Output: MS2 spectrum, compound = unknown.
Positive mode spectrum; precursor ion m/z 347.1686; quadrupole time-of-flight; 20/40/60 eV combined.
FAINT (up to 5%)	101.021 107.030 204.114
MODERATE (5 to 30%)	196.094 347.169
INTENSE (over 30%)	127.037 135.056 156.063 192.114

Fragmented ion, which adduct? [M+H]+
Which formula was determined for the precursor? C18H21F2N4O+
Q: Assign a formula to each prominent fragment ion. 196.094 C11H12F2N+; 192.114 C10H14N3O+; 156.063 C8H8F2N+; 135.056 C7H7N2O+; 127.037 C7H5F2+
What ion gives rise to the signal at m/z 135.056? C7H7N2O+
Formula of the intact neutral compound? C18H20F2N4O
How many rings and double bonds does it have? 10
Predicted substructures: amide, tertiary amine, benzene ring, pyrazole, aryl fluoride
SMILES: O=C(NCC1CCN1Cc1cc(F)ccc1F)c1n[nH]c2c1CCC2
